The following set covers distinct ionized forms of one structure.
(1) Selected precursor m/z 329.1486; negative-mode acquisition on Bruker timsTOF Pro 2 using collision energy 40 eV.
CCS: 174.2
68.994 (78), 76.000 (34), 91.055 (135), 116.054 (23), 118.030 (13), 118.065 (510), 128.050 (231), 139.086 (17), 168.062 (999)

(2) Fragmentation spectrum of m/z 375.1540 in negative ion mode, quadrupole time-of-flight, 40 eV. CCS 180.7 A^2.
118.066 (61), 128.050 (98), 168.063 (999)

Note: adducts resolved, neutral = 330.1559 from 329.1486 as [M-H]-, 330.1558 from 375.1540 as [M+HCOO]-.
Q: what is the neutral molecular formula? C16H21F3N2O2
Exercise: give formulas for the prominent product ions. from the [M+HCOO]- precursor, 168.063 C9H8F2N-, 128.050 C9H6N-, 118.066 C8H8N-
Candidate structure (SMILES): CC1(C)C(O)CC1NC(=O)NC(Cc1ccccc1)C(F)(F)F
